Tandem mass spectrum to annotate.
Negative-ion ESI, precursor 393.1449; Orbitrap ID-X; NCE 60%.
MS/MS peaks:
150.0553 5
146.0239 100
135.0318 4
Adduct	[M-H]-
Formula	C22H22N2O5
Smiles	COC(=O)c1ccc(NC(=O)CCCCCN2C(=O)c3ccccc3C2=O)cc1
